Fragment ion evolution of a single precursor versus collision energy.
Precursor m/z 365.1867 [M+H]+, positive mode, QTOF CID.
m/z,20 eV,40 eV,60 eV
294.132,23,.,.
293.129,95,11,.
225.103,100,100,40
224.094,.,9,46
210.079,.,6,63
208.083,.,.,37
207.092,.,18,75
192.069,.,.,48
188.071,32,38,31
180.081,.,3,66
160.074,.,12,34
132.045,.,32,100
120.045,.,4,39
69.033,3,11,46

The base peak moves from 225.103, C14H13N2O+, at the lowest energy to 132.045, C8H6NO+, at the highest.
{"fragments": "293.129 C18H17N2O2+; 225.103 C14H13N2O+; 224.094 C14H12N2O+; 210.079 C13H10N2O+; 207.092 C14H11N2+; 192.069 C13H8N2+; 188.071 C11H10NO2+; 180.081 C13H10N+", "formula": "C22H24N2O3", "smiles": "O=C(Nc1cccc(COCC2CC2)c1)c1cccc(NC(=O)C2CC2)c1"}
